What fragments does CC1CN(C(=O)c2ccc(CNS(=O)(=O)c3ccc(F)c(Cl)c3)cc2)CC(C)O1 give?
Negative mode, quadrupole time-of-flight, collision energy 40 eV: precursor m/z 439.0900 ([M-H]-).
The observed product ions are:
Mass           Rel. Int. (%)  label
--------------------------------------------
128.9916       47             C6H3ClF-
192.9536       100            C6H3ClFO2S-
198.0728       2
218.1187       10             C13H16NO2-
439.0909       57             C20H21ClFN2O4S-
Ion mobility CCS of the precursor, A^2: 205.3
